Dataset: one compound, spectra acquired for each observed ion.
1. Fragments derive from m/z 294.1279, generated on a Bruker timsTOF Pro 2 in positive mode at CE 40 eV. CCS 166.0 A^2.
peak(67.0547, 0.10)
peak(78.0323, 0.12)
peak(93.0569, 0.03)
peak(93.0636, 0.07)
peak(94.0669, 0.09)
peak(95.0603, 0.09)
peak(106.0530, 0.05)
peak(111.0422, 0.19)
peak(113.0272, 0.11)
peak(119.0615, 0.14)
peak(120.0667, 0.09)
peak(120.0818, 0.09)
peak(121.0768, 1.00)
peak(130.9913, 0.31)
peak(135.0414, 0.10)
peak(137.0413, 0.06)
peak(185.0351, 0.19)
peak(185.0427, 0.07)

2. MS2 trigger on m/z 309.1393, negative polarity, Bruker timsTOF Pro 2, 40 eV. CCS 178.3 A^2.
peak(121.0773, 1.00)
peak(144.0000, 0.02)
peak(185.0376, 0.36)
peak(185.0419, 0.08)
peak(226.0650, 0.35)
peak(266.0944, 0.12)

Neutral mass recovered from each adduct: 310.1472 from 294.1279 as [M+H-NH3]+, 310.1466 from 309.1393 as [M-H]-.
Provide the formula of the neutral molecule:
C14H22N4O2S
Annotate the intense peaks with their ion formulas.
from the [M-H]- precursor, 266.0944 C12H16N3O2S-; 226.0650 C9H12N3O2S-; 185.0376 C7H9N2O2S-; 121.0773 C7H9N2-
Putative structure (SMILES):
NC1CC(NS(=O)(=O)c2cnn(CC3CC3)c2)C12CCC2
What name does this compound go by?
N-{3-aminospiro[3.3]heptan-1-yl}-1-(cyclopropylmethyl)-1H-pyrazole-4-sulfonamide
